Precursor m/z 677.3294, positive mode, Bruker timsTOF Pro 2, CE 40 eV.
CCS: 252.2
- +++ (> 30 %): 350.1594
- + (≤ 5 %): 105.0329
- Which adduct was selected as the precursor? [2M+Na]+
- What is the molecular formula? C17H21N5O2
- Report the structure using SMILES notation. CC(=O)N1CCc2ccccc2C1CC(=O)NCc1cnnn1C
